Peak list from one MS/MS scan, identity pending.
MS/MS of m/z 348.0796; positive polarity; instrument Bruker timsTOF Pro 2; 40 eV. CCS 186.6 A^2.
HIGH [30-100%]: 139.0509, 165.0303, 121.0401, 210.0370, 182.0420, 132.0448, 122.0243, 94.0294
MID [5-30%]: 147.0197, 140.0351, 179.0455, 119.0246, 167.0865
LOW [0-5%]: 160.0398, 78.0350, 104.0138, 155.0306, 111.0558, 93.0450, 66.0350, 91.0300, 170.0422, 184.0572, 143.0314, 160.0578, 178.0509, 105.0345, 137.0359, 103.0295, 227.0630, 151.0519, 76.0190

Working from [M+H]+: M = 348.0796 - 1.0073 = 347.0723 Da.
Elemental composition C16H11F2N3O4 (+1.6 ppm, RDBE 12), picked from 103 formulas within 10 ppm.
Assigned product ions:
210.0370 C10H6F2NO2+, loss of C6H6N2O2
182.0420 C9H6F2NO+, loss of C7H6N2O3
160.0398 C9H6NO2+, loss of C7H6F2N2O2
132.0448 C8H6NO+, loss of C8H6F2N2O3
121.0401 C6H5N2O+, loss of C10H7F2NO3
111.0558 C5H7N2O+, loss of C11H5F2NO3
Matched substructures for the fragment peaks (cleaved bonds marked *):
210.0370 *c1cc(-c2ccc(OC(F)F)cc2)no1
160.0398 *Oc1ccc(-c2cc(*)on2)cc1
Compound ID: N-{3-[4-(difluoromethoxy)phenyl]-1,2-oxazol-5-yl}-2-oxo-1,2-dihydropyridine-4-carboxamide; molecular formula C16H11F2N3O4; SMILES O=C(Nc1cc(-c2ccc(OC(F)F)cc2)no1)c1cc[nH]c(=O)c1
Exact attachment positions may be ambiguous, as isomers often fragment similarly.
